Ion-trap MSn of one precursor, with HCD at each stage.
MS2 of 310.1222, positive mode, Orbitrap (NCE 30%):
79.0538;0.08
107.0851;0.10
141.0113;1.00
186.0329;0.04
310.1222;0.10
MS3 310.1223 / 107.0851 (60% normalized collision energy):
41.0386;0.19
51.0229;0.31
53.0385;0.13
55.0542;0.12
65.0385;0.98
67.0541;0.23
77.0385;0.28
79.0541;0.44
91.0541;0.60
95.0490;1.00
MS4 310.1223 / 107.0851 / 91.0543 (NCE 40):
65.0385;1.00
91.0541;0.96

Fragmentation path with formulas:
C14H20N3O3S+, minus C6H9N3O3S gives C8H11+, minus CH4 gives C7H7+
The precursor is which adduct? [M+H]+. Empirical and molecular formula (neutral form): C14H19N3O3S. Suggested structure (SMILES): Cc1ncc(NC(=O)C(=O)NC2CC3CC(CO)CC32)s1.
